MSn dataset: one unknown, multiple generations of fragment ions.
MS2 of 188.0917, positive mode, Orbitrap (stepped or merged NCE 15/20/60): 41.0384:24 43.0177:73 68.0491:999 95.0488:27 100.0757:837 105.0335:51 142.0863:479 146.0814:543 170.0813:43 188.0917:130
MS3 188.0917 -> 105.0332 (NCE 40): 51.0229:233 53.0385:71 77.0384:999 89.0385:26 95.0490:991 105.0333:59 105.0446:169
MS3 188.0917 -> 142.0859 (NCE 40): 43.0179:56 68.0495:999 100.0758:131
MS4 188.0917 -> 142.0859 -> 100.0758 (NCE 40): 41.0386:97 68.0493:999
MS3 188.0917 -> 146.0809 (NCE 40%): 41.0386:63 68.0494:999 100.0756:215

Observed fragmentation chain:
C8H14NO4+ -(CH2O2)-> C7H12NO2+ -(C2H2O)-> C5H10NO+
C8H14NO4+ -(C2H2O)-> C6H12NO3+
{"adduct": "[M+H]+", "formula": "C8H13NO4", "smiles": "COC1CC(C(=O)O)N(C(C)=O)C1", "name": "(2R,4S)-1-acetyl-4-methoxypyrrolidine-2-carboxylic acid"}
